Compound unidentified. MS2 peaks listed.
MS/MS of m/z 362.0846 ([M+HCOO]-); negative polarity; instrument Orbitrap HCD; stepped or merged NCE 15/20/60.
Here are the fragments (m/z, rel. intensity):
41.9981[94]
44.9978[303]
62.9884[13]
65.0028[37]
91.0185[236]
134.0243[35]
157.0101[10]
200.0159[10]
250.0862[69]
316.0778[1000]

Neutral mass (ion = [M+HCOO]-): 362.0846 - 44.9982 = 317.0864 Da.
Entry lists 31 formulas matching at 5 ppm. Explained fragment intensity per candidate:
C17H13F2NO3 +0.1 ppm, 100%
C15H15F4NS +0.8 ppm, 100%
C13H12FN7S +1.6 ppm, 100%
NOTE: C17H13F2NO3 and C15H15F4NS tie on coverage -> reporting C17H13F2NO3 (+0.1 ppm, RDBE 11)
Consistent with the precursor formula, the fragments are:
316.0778 C17H12F2NO3-, loss of formic acid from the adduct (CH2O2)
250.0862 C16H12NO2-, loss of C2H2F2O3
91.0185 C6H3O-, loss of C12H11F2NO4
44.9978 CHO2-, loss of C17H13F2NO3
41.9981 CNO-, loss of C17H14F2O4; cyanate
These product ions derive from O=C(NC1Cc2ccccc2C1)c1ccc2c(c1)OC(F)(F)O2, molecular formula C17H13F2NO3.
